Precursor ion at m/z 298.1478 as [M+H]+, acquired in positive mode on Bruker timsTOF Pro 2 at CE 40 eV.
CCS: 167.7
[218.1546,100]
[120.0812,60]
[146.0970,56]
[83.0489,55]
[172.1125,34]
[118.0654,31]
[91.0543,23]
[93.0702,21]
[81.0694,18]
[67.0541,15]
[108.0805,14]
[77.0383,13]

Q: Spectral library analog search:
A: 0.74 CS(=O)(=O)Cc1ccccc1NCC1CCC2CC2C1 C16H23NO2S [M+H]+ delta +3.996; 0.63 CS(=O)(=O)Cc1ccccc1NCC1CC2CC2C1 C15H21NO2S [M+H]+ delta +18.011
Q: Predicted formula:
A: C15H23NO3S
Q: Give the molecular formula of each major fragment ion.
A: 218.1546 C14H20NO+; 146.0970 C10H12N+; 120.0812 C8H10N+
Q: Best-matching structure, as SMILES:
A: CS(=O)(=O)Cc1ccccc1NCCC1CCOCC1
Q: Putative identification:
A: 2-(methanesulfonylmethyl)-N-[2-(oxan-4-yl)ethyl]aniline
